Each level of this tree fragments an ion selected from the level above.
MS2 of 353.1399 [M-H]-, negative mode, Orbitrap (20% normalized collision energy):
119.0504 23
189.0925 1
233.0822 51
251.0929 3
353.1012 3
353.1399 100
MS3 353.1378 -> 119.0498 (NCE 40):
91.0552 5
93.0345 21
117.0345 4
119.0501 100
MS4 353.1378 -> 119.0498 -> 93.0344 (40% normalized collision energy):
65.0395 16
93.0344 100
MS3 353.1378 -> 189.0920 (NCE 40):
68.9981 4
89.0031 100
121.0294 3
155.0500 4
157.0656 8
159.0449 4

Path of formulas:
C21H21O5- -(C13H14O4)-> C8H7O- -(C2H2)-> C6H5O-
C21H21O5- -(C9H8O3)-> C12H13O2-
- What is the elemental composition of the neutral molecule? C21H22O5
- Natural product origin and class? Shikimates and Phenylpropanoids / Flavonoids / Flavanones
- Name: Isoxanthohumol(Sophora)
- Putative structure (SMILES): COc1cc(O)c(CC=C(C)C)c2c1C(=O)CC(c1ccc(O)cc1)O2
- Primary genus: Humulus
